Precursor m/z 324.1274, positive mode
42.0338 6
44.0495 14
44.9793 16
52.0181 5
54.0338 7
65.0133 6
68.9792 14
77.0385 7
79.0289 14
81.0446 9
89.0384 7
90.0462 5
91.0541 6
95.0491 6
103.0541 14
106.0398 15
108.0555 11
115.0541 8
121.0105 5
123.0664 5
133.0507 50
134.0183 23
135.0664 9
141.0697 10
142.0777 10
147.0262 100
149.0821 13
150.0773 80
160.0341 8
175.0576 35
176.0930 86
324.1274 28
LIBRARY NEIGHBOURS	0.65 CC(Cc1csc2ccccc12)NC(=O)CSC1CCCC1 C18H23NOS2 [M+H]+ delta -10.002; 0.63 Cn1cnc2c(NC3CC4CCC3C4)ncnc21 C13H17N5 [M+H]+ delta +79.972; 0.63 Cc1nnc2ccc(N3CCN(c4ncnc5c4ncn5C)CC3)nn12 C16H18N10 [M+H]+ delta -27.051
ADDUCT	[M+H]+
FORMULA	C17H17N5S
FRAGMENTS	176.0930 C8H10N5+, 175.0576 C11H11S+, 150.0773 C6H8N5+, 147.0262 C9H7S+, 133.0507 C6H5N4+
RDBE	12
SMILES	CC(Cc1csc2ccccc12)Nc1ncnc2c1ncn2C
INSTRUMENT	Orbitrap ID-X, MSn scans merged into one pseudo-MS2
COLLISION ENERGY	stepped or merged NCE 15/20/30/40/60
